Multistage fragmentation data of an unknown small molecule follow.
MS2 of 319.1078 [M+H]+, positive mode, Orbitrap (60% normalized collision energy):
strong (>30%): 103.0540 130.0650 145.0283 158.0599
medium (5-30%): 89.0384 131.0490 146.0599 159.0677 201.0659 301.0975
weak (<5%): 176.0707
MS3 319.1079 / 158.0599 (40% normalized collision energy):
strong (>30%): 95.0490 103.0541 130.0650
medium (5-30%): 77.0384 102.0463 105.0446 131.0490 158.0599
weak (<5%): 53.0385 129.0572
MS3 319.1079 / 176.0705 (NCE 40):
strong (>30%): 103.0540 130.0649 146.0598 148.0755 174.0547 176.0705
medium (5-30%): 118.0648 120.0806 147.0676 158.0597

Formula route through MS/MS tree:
C19H15N2O3+, minus C9H7NO2 gives C10H8NO+
C19H15N2O3+, minus C9H5NO gives C10H10NO2+
Q: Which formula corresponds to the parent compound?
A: C19H14N2O3
Q: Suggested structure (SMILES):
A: O=C(NCc1cncc(-c2ccoc2)c1)c1cc2ccccc2o1
